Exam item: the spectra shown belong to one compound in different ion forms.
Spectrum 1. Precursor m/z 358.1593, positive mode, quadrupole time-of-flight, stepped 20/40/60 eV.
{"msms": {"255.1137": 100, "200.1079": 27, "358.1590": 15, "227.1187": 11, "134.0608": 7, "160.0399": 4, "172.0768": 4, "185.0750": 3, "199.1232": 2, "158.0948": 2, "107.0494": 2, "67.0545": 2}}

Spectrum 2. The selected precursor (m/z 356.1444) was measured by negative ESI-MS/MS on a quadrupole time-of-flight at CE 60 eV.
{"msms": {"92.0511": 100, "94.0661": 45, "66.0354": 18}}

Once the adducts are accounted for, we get 357.1520 from 358.1593 as [M+H]+; 357.1517 from 356.1444 as [M-H]-.
Formula: C19H23N3O2S
Fragments: from the [M+H]+ precursor, 255.1137 C15H15N2O2+; 227.1187 C14H15N2O+; 200.1079 C13H14NO+; 160.0399 C9H6NO2+; 134.0608 C8H8NO+
Name: 1-cyano-N-[2-methyl-3-(thiomorpholine-4-carbonyl)phenyl]cyclopentane-1-carboxamide
Smiles: Cc1c(NC(=O)C2(C#N)CCCC2)cccc1C(=O)N1CCSCC1
